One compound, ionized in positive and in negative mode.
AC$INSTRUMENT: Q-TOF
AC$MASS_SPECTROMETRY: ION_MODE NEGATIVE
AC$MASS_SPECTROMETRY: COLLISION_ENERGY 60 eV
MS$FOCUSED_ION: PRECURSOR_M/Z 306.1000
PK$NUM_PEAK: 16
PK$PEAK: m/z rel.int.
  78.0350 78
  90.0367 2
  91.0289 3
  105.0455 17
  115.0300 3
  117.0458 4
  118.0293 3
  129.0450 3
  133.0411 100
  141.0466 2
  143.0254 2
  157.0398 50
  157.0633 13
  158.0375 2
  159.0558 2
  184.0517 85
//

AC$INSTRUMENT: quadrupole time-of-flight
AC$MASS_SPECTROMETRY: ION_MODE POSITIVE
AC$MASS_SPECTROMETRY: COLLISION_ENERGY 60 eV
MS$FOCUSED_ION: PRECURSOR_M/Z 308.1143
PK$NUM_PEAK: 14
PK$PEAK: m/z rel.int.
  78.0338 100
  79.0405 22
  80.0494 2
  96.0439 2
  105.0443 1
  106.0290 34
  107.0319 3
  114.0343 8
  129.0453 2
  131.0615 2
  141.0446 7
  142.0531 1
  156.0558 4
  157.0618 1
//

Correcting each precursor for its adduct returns 307.1073 from 306.1000 as [M-H]-, 307.1070 from 308.1143 as [M+H]+.
Formula	C16H13N5O2
Fragments	from the [M-H]- precursor, 184.0517 C10H6N3O-, 118.0293 C7H4NO-, 105.0455 C6H5N2-, 91.0289 C5H3N2-, 78.0350 C5H4N-
Smiles	NC(=O)c1ccn(-c2ccc(NC(=O)c3ccncc3)cc2)n1
Name	N-[4-(3-carbamoyl-1H-pyrazol-1-yl)phenyl]pyridine-4-carboxamide
